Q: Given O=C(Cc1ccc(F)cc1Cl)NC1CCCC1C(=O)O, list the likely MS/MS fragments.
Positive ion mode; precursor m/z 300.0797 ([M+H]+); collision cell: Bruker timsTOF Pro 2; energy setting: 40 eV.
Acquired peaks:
(65.039, 0.03)|(67.054, 0.08)|(95.050, 1.00)|(112.076, 0.29)|(143.007, 0.23)
